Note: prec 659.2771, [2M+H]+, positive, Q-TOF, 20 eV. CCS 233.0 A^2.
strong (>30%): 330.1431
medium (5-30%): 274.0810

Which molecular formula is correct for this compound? C15H18F3N3O2
